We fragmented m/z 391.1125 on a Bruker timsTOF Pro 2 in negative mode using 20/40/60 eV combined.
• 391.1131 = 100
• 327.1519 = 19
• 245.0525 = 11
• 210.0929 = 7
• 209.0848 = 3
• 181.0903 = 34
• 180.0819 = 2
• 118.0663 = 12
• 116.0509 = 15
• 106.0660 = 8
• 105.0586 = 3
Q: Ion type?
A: [M-H]-
Q: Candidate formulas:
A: C22H20N2O3S (+0.8 ppm), C15H28F3O2PS2 (-5.8 ppm), C22H20F4S (-6.1 ppm), C12H26Cl2N4O6 (-8.1 ppm); 164 CHNOPSFCl formulas within 10 ppm
Q: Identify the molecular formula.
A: C22H20N2O3S
Q: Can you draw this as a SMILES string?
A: Cc1ccc(NS(=O)(=O)c2ccc(C(=O)N3CCc4ccccc43)cc2)cc1
Q: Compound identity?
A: 4-(2,3-dihydro-1H-indole-1-carbonyl)-N-(4-methylphenyl)benzene-1-sulfonamide
